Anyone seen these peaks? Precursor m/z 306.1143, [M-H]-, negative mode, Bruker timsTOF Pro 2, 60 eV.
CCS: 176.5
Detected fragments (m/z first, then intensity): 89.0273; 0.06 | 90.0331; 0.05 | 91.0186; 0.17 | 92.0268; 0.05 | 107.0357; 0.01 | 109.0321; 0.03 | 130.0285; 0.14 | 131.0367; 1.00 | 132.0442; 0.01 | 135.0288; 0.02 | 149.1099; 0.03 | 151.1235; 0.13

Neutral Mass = 307.1220
Precursor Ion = C16H17FNO4-
Fragments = 130.0285 C8H4NO-, 92.0268 C6H4O-, 91.0186 C6H3O-, 90.0331 C6H4N-, 89.0273 C6H3N-
Formula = C16H18FNO4
Rdbe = 8
Groups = ester; amide; benzene ring; aryl fluoride
Smiles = CC(=O)Nc1cc(C(=O)OC2(C3CCOC3)CC2)ccc1F
